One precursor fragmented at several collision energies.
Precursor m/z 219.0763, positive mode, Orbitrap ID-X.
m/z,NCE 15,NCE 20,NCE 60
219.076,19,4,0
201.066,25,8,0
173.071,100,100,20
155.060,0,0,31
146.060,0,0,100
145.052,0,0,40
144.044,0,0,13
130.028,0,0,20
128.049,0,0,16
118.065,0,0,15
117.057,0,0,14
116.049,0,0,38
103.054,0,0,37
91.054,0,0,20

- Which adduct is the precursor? [M+H]+
- Dominant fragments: 201.066 C11H9N2O2+, 173.071 C10H9N2O+, 155.060 C10H7N2+, 144.044 C9H6NO+, 130.028 C8H4NO+
- Give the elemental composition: C11H10N2O3
- Resolved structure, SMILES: c1(=O)c2ccccc2c(C)nn1CC(=O)O
